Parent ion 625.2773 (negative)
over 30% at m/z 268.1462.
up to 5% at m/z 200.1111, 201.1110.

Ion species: [2M-H]-
What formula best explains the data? C17H19N3O3
Report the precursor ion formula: C34H37N6O6-
Major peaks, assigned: 268.1462 C16H18N3O-
Can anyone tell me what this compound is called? rac-2-(4-{[(1R,2S)-2-(1H-imidazol-1-yl)cyclopentyl]carbamoyl}phenyl)acetic acid
Proposed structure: O=C(O)Cc1ccc(C(=O)NC2CCCC2n2ccnc2)cc1
Instrument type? Bruker timsTOF Pro 2
Energy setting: 40 eV
Collision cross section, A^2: 237.4
